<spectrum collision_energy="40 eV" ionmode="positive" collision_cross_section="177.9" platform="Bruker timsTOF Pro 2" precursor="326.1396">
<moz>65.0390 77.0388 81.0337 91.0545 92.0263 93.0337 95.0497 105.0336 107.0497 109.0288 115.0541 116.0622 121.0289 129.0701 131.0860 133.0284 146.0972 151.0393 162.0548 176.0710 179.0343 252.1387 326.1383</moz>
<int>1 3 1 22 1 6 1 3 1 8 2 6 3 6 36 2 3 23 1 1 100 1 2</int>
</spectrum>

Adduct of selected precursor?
[M+H]+
What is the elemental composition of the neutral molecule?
C19H19NO4
Identify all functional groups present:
carboxylic acid, amide, benzene ring
Any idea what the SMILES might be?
CC1Cc2ccccc2CN1C(=O)c1cccc(OCC(=O)O)c1
